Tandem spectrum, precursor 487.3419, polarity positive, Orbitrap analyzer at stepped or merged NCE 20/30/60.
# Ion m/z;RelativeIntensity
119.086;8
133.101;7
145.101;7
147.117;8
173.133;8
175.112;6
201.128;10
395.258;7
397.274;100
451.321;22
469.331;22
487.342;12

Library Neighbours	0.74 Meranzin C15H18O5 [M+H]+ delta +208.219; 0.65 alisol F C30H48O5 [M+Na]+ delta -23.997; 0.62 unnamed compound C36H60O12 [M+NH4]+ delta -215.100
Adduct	[M+H]+
Formula	C30H46O5
Fragments	469.331 C30H45O4+, 451.321 C30H43O3+, 397.274 C26H37O3+
Name	11-Anhydro-16-oxoalisol A
Smiles	CC(CC(O)C(O)C(C)(C)O)C1=C2C=CC3C4(C)CCC(=O)C(C)(C)C4CCC3(C)C2(C)CC1=O
